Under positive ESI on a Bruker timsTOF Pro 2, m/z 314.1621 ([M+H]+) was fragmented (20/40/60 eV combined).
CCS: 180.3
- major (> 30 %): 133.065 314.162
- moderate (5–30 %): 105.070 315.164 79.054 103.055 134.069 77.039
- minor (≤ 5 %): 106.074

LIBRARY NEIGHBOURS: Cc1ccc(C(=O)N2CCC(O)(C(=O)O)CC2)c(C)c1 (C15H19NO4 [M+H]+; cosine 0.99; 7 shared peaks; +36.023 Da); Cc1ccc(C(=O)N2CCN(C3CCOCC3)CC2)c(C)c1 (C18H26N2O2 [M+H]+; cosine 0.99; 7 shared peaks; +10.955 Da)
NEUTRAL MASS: 313.1539
FORMULA: C16H19N5O2
FRAGMENTS: 133.065 C9H9O+; 105.070 C8H9+; 79.054 C6H7+
DIAGNOSTIC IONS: 77.039 = phenyl
RDBE: 10
NAME: 4-ethyl-N-methyl-N-({8-oxo-5H,6H,7H,8H-[1,2,4]triazolo[4,3-a]pyrazin-3-yl}methyl)benzamide
SMILES: CCc1ccc(C(=O)N(C)Cc2nnc3n2CCNC3=O)cc1
